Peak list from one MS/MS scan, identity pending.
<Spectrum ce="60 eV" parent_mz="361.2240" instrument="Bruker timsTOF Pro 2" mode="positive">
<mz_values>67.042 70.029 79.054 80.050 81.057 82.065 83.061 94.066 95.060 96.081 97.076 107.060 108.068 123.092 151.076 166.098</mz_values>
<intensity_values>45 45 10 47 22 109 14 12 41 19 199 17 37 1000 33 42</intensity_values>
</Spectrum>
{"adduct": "[M+H]+", "fragments": "166.098 C8H12N3O+, 123.092 C7H11N2+, 108.068 C6H8N2+, 97.076 C5H9N2+, 95.060 C5H7N2+, 80.050 C5H6N+, 70.029 C3H4NO+, 67.042 C4H5N+", "formula": "C19H28N4O3", "rdbe": "8", "smiles": "COc1ccc(CCCNC(=O)NC(C)c2cnn(C)c2C)cc1OC"}
